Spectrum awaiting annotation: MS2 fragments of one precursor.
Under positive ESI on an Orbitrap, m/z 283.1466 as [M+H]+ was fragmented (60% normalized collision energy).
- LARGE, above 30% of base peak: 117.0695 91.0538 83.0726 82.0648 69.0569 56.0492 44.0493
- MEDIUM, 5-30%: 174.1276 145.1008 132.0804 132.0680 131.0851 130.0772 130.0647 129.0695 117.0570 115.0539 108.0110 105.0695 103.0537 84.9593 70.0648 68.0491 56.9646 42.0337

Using [M+H]+, the arithmetic 283.1466 - 1.0073 gives 282.1393 Da for M.
11 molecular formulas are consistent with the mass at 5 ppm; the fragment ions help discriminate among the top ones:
C14H22N2O2S -3.1 ppm, 97%
C12H16F2N6 -4.0 ppm, 97%
C14H19FN2O3 +4.8 ppm, 95%
Coverage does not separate C14H22N2O2S from C12H16F2N6; the formula is C14H22N2O2S (-3.1 ppm, RDBE 5).
Peak-by-peak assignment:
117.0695 C9H9+, loss of C5H14N2O2S
91.0538 C7H7+, loss of C7H16N2O2S; benzyl/tropylium
83.0726 C5H9N+, loss of C9H14NO2S
82.0648 C5H8N+, loss of C9H15NO2S
69.0569 C4H7N+, loss of C10H16NO2S
56.0492 C3H6N+, loss of C11H17NO2S
44.0493 C2H6N+, loss of C12H17NO2S
The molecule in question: 4-benzyl-N,N-dimethylpiperidine-1-sulfonamide (C14H22N2O2S), SMILES CN(C)S(=O)(=O)N1CCC(Cc2ccccc2)CC1.
